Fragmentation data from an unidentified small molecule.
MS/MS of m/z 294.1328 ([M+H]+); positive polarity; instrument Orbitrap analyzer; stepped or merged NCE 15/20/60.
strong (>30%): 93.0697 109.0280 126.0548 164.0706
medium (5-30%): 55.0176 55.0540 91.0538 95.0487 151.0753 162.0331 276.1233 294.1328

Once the [M+H]+ adduct is accounted for, M = 294.1328 - 1.0073 = 293.1255 Da.
9 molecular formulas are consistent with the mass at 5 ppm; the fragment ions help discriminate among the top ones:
C9H20N5O4P +0.8 ppm, 82%
C13H21F2NO2S -2.0 ppm, 86%
C8H16FN7O4 +2.5 ppm, 94%
C15H19NO5 -2.7 ppm, 98%
The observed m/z 276.1233 matches C15H18NO4+, which is contained in C15H19NO5 and absent from C8H16FN7O4.
Fragment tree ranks C15H19NO5 first (-2.7 ppm, RDBE 7).
Product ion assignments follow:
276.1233 C15H18NO4+, loss of water (H2O)
164.0706 C9H10NO2+, loss of C6H10O3
126.0548 C6H8NO2+, loss of C9H12O3
109.0280 C6H5O2+, loss of C9H15NO3
95.0487 C6H7O+, loss of C9H13NO4
93.0697 C7H9+, loss of C8H11NO5
91.0538 C7H7+, loss of C8H13NO5
Explained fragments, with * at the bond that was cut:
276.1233 *C(=O)C1CC2(CC(NC(=O)c3cc(C)co3)CCO2)C1
126.0548 *NC(=O)c1cc(C)co1
109.0280 *C(=O)c1cc(C)co1
Structure: Cc1coc(C(=O)NC2CCOC3(C2)CC(C(=O)O)C3)c1 (C15H19NO5).
